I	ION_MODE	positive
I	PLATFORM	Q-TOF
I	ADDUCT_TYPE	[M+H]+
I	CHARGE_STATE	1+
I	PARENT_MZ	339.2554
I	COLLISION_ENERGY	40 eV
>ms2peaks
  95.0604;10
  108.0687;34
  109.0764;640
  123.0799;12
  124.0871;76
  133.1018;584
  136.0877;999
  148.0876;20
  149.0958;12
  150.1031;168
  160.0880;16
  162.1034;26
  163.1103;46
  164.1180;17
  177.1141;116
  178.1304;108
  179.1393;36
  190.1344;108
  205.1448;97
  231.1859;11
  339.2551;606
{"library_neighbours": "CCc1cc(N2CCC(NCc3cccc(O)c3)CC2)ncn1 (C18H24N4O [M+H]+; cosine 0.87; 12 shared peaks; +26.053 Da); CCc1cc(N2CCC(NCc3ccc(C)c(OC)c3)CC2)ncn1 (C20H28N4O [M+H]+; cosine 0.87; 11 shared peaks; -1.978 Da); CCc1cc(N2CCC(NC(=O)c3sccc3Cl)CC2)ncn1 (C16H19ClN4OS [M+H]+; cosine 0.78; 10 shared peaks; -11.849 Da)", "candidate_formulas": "C18H31FN4O (-0.2 ppm), C21H30N4 (+3.2 ppm), C10H30N10O3 (-6.2 ppm); 14 CHNOPSFCl formulas within 10 ppm", "formula": "C21H30N4", "precursor_ion": "C21H31N4+", "smiles": "Cc1cc(N2CCC(NCc3cc(C)c(C)cc3C)CC2)nc(C)n1"}
